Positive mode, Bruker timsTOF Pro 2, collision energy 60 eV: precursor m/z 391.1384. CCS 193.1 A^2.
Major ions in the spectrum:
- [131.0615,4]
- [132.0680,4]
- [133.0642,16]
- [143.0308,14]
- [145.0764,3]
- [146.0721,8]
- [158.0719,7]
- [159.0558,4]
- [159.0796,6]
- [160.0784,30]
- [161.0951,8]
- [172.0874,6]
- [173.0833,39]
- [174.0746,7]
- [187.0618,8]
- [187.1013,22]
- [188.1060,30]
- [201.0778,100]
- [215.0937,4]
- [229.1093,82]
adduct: [M+H]+
neutral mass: 390.1304
precursor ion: C19H18F3N4O2+
fragments: 187.0618 C9H7N4O+, 172.0874 C10H10N3+, 143.0308 C7H5F2O+
formula: C19H17F3N4O2
smiles: CCn1cnnc1-c1cccc(NC(=O)COc2cccc(C(F)(F)F)c2)c1
